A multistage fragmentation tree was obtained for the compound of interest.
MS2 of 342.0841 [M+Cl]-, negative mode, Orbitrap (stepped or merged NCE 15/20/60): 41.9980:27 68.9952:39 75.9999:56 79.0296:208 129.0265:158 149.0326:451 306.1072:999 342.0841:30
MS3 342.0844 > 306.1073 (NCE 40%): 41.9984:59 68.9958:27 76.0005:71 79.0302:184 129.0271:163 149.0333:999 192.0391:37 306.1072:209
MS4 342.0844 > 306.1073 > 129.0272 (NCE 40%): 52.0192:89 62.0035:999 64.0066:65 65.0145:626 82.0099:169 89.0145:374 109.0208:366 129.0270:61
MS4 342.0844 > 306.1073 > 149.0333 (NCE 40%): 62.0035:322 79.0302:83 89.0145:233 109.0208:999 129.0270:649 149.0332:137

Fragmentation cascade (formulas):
C12H16ClF3N3O3- -(ClH)-> C12H15F3N3O3- -(C7H12FNO3)-> C5H3F2N2-
C12H16ClF3N3O3- -(ClH)-> C12H15F3N3O3- -(C7H11NO3)-> C5H4F3N2-
1. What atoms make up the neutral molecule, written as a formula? C12H16F3N3O3
2. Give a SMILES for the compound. Cc1c(C(=O)NC2(CCO)CCOC2)n[nH]c1C(F)(F)F
